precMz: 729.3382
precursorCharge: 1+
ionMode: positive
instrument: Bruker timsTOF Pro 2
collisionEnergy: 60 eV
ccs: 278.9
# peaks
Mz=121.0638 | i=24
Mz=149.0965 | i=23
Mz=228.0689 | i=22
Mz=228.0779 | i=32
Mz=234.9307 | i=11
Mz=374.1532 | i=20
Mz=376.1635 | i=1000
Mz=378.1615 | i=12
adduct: [2M+Na]+
formula: C20H23N3O3
precursor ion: C40H46N6NaO6+
fragments: 376.1635 C20H23N3NaO3+
smiles: CCOc1ccc(C(C)NCc2nnc(-c3ccc(OC)cc3)o2)cc1
